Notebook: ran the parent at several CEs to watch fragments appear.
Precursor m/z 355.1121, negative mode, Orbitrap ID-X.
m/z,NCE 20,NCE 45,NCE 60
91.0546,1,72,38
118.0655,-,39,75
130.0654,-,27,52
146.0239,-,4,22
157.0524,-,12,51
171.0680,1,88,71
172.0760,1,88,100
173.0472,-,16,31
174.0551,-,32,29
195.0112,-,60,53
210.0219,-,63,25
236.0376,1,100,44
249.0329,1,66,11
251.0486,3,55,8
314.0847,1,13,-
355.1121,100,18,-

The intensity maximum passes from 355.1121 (C19H19N2O3S-) at low energy to 172.0760 (C11H10NO-) at high energy.
Adduct: [M-H]-
Fragments: 251.0486 C11H11N2O3S-, 249.0329 C11H9N2O3S-, 236.0376 C11H10NO3S-, 172.0760 C11H10NO-, 171.0680 C11H9NO-, 157.0524 C10H7NO-, 130.0654 C9H8N-, 118.0655 C8H8N-
Formula: C19H20N2O3S
Smiles: Cc1noc(C)c1-c1ccc(S(=O)(=O)NCCc2ccccc2)cc1
Name: 4-(3,5-DIMETHYL-1,2-OXAZOL-4-YL)-N-(2-PHENYLETHYL)BENZENE-1-SULFONAMIDE
